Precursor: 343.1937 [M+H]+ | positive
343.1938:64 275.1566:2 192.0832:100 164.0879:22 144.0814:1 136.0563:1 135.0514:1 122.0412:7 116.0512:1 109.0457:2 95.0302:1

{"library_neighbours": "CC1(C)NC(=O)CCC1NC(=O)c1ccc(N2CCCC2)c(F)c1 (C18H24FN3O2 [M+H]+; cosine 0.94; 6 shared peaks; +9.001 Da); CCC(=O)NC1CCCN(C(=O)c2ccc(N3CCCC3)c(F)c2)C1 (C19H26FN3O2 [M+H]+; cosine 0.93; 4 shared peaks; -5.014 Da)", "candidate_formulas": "C11H30N6O2S2 (-2.2 ppm), C17H28FN2O2P (-2.4 ppm), C19H23FN4O (+2.4 ppm), C16H33ClFO2P (-7.7 ppm), C17H33Cl2FO (-8.3 ppm); 41 CHNOPSFCl formulas within 10 ppm", "formula": "C19H23FN4O", "precursor_ion": "C19H24FN4O+", "fragments": "192.0832 C11H11FNO+, 164.0879 C10H11FN+, 122.0412 C7H5FN+", "smiles": "O=C(NC1CCCC1n1ccnc1)c1ccc(N2CCCC2)c(F)c1", "instrument": "Bruker timsTOF Pro 2", "collision_energy": "20/40/60 eV combined", "ccs": "188.2"}
